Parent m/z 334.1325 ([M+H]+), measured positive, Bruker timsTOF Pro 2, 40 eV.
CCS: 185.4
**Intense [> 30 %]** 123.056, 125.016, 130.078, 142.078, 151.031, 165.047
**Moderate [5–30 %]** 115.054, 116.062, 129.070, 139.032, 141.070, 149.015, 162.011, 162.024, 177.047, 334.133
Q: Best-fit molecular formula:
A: C17H20ClN3O2
Q: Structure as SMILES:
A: c1cc(C2CN(C(=O)c3c(C)cnn3C)CC2CO)ccc1Cl
